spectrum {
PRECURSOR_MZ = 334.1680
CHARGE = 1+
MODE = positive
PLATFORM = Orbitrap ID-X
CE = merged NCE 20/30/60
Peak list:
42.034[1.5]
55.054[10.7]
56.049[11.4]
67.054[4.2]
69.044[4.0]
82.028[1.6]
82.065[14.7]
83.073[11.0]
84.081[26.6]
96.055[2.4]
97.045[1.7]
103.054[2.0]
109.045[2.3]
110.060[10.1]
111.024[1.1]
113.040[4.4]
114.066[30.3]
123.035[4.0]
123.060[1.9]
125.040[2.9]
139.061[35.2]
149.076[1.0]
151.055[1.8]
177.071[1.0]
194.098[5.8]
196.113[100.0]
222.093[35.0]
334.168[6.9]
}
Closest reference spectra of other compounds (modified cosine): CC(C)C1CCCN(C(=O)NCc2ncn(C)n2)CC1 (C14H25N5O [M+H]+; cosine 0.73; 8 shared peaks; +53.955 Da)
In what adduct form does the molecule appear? [M+H]+
Neutral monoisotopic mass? 333.1601
Which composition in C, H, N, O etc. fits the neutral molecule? C16H20FN5O2
Main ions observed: 222.093 C12H13FNO2+; 196.113 C11H15FNO+; 139.061 C5H7N4O+; 84.081 C5H10N+; 82.065 C5H8N+
Tentative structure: Cn1cnc(CNC(=O)N2CCCC2COc2ccc(F)cc2)n1
